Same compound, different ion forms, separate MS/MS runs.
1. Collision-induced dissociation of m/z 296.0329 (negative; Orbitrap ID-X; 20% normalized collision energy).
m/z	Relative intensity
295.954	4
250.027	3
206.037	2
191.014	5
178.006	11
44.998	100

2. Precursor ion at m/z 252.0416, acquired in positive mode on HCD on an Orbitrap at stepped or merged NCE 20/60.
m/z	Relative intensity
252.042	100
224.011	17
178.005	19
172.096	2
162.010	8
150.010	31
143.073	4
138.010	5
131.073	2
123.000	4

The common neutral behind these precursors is 251.0347 from 296.0329 as [M+HCOO]-, 251.0343 from 252.0416 as [M+H]+.
FORMULA: C12H10ClNO3
FRAGMENTS: from the [M+HCOO]- precursor, 178.006 C9H5ClNO-; 44.998 CHO2-
SMILES: CCn1cc(C(=O)O)c(=O)c2cc(Cl)ccc21
